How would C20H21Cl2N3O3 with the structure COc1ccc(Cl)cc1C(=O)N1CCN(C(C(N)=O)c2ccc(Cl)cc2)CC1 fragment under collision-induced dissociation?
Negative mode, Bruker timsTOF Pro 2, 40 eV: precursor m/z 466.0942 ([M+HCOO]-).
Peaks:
>30%	349.0493,184.0169,111.0000
5-30%	420.0870,326.0844,192.0226,180.0214,152.0322,152.0275
<5%	377.0847,349.0871,235.0279,209.0302,184.0526,166.9940,166.9859,166.0441,141.0067
Ion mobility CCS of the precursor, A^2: 210.7
